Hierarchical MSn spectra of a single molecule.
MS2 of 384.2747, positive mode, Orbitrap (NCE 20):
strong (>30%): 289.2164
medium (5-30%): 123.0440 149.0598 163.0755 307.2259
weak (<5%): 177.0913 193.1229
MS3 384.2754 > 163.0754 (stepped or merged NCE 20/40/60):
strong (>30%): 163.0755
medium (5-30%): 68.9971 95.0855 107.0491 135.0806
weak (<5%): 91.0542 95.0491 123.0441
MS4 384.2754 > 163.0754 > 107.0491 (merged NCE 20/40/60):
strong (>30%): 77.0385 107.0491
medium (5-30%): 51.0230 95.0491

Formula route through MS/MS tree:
C21H38NO5+ -(C11H27NO3)-> C10H11O2+ -(C3H4O)-> C7H7O+
Adduct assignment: [M+NH4]+
Candidate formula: C21H34O5
Classification: Fatty alcohols
Resolved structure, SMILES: C(CCCCCCCCC(C)O)C(Cc1cc(O)cc(O)c1)OC(C)=O
